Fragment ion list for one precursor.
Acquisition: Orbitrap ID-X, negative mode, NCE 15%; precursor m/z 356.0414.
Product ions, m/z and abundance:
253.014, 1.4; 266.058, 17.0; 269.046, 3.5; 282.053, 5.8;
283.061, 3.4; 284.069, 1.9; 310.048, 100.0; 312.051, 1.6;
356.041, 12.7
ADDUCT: [M-H]-
PRECURSOR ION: C17H10NO8-
FORMULA: C17H11NO8
RDBE: 13
CLASS: Benzenoids / Phenanthrenes and derivatives
GROUPS: carboxylic acid; phenol; methoxy; nitro; benzene ring
SMILES: COc1cc(O)cc2c1cc([N+](=O)[O-])c1c(C(=O)O)cc3c(c12)OCO3
NAME: Aristolochic acid d
REPORTED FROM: Aristolochia pubescens, Aristolochia mollissima, Aristolochia kaempferi, Aristolochia heterophylla
